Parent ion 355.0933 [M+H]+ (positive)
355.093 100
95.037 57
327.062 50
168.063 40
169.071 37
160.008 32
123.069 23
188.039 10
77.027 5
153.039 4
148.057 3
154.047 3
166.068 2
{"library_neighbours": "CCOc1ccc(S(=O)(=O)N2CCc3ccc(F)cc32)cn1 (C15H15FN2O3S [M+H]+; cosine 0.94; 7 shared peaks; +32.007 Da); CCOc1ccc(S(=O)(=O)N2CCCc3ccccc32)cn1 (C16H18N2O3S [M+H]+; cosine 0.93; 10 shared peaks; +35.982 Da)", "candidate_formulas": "C10H22Cl2F2N4OS (+0.2 ppm), C9H16F2N8OS2 (+1.0 ppm), C16H16F2N2O3S (+3.0 ppm), C10H21ClF2N2O5S (+9.2 ppm), C10H21F3N2O4S2 (-9.8 ppm); 125 CHNOPSFCl formulas within 10 ppm", "formula": "C16H16F2N2O3S", "smiles": "CCOc1ccc(S(=O)(=O)N2CCCc3cc(F)c(F)cc32)cn1", "instrument": "Bruker timsTOF Pro 2", "collision_energy": "stepped 20/40/60 eV", "ccs": "178.3"}
